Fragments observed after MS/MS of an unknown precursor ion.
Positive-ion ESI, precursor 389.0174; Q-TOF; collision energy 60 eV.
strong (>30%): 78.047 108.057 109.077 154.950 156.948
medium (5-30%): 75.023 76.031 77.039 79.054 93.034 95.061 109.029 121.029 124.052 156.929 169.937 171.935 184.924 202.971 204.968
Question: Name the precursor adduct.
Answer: [M+H]+
Question: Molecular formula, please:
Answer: C14H17BrN2O4S
Question: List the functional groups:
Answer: methoxy; benzene ring; imidazole; aryl bromide
Question: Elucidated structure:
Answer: CCc1nc(C)cn1S(=O)(=O)c1cc(OC)c(Br)cc1OC
